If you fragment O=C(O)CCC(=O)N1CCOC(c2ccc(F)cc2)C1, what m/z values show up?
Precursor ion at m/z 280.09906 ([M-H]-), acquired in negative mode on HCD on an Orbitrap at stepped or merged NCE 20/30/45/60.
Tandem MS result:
strong (>30%): 99.00843 280.09907
medium (5-30%): 73.02901 55.01849 137.04042
weak (<5%): 160.07658 150.07211 95.02966
